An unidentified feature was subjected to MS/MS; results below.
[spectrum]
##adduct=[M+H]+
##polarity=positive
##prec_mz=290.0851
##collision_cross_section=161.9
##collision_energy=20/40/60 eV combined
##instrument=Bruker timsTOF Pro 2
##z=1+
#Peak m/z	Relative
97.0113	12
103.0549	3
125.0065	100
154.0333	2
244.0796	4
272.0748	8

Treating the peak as [M+H]+ leaves a neutral of 290.0851 - 1.0073 = 289.0778 Da.
Of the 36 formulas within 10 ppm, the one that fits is C15H15NO3S (+1.9 ppm, RDBE 9).
MS2 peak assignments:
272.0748 C15H14NO2S+, loss of water (H2O)
244.0796 C14H14NOS+, loss of formic acid (or H2O + CO) (CH2O2)
125.0065 C6H5OS+, loss of C9H11NO2
97.0113 C5H5S+, loss of C10H11NO3
Pretty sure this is Cc1cscc1C(=O)NCC(C(=O)O)c1ccccc1 - formula checks out as C15H15NO3S.
